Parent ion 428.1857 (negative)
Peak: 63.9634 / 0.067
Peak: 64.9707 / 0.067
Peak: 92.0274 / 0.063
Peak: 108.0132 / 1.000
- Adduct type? [M+HCOO]-
- Which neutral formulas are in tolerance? C18H29N3O4S (-1.0 ppm), C16H34NO5PS (-5.3 ppm), C13H26F5N3O4 (+8.2 ppm); 65 CHNOPSFCl formulas within 10 ppm
- Formula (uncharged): C18H29N3O4S
- Exercise: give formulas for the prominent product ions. 108.0132 C2H6NO2S-, 64.9707 HO2S-, 63.9634 O2S-
- Functional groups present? amide; tertiary amine; sulfonamide; benzene ring; morpholine
- Can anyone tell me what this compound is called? 3-(dimethylsulfamoyl)-N-{[4-(2-methylpropyl)morpholin-2-yl]methyl}benzamide
- Annotation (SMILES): C1COC(CNC(=O)c2cccc(S(=O)(=O)N(C)C)c2)CN1CC(C)C
- Instrument: Bruker timsTOF Pro 2
- CE: 60 eV
- CCS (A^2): 200.6
